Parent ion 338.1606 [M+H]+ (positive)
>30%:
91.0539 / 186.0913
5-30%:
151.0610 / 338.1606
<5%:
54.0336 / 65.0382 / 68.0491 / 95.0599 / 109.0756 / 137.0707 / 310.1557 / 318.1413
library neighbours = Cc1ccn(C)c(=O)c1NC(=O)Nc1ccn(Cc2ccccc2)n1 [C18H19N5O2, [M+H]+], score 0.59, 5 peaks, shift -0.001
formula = C18H19N5O2
fragments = 186.0913 C12H12NO+, 151.0610 C6H7N4O+, 91.0539 C7H7+
diagnostic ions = 91.0539 = benzyl/tropylium
groups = lactam; benzene ring
smiles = Cc1cn2nncc2c(=O)n1CC1CC(=O)N(Cc2ccccc2)C1
instrument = Orbitrap ID-X
collision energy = stepped or merged NCE 20/30/60
